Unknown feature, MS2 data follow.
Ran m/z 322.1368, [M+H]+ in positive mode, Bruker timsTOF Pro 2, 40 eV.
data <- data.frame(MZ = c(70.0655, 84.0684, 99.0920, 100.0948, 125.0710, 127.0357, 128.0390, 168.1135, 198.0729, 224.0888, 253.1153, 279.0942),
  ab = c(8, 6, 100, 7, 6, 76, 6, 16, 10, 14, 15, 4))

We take [M+H]+, so the intact neutral weighs 322.1368 - 1.0073 = 321.1295 Da.
Mass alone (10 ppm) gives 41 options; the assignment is C16H17F2N3O2, error +2.0 ppm, RDBE 9.
Taking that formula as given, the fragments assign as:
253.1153 C13H15F2N2O+, loss of C3H3NO
224.0888 C12H12F2NO+, loss of C4H6N2O
168.1135 C8H14N3O+, loss of C8H4F2O
127.0357 C7H5F2+, loss of C9H13N3O2
99.0920 C5H11N2+, loss of C11H7F2NO2
So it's O=C(Cc1cccc(F)c1F)N1CCN(Cc2ccon2)CC1, which fits C16H17F2N3O2.
